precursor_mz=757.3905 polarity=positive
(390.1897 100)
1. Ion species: [2M+Na]+
2. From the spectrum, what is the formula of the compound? C20H25N5O2
3. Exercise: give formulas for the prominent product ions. 390.1897 C20H25N5NaO2+
4. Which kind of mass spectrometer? Bruker timsTOF Pro 2
5. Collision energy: 40 eV
6. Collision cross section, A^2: 268.3
